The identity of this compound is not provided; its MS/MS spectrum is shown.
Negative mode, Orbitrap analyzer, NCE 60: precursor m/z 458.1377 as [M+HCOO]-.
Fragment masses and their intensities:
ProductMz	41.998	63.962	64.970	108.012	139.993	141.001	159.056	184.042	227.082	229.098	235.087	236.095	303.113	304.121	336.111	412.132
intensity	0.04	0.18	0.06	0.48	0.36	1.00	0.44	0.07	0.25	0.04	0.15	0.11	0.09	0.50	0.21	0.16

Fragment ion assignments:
412.132 C21H22N3O4S-, 303.113 C19H15N2O2-, 235.087 C15H11N2O-, 227.082 C13H11N2O2-, 159.056 C9H7N2O-, 141.001 C6H5O2S-, 108.012 C2H6NO2S-, 63.962 O2S-
Substructure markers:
41.998 = cyanate
Formula:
C21H23N3O4S
Write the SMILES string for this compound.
CN(C)S(=O)(=O)c1ccc(C(=O)Nc2ccc3c(c2)N(C(=O)C2CC2)CC3)cc1
